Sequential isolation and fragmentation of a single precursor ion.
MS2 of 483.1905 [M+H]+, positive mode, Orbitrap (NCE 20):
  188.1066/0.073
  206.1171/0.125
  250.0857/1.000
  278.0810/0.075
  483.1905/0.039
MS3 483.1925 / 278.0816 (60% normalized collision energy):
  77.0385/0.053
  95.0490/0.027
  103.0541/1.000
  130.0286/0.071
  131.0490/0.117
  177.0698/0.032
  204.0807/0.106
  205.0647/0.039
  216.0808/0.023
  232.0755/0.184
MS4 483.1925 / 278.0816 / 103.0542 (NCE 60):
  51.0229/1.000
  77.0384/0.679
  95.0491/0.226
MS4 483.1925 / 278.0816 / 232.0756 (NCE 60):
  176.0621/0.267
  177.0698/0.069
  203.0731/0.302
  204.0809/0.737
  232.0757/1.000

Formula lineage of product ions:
C29H27N2O5+, minus C12H15NO2 gives C17H12NO3+, minus C9H5NO3 gives C8H7+
C29H27N2O5+, minus C12H15NO2 gives C17H12NO3+, minus CH2O2 gives C16H10NO+
- Determine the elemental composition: C29H26N2O5
- Suggested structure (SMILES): CC1(C)CN(c2ccccc2)C(=O)C1OC(=O)C(Cc1ccccc1)N1C(=O)c2ccccc2C1=O
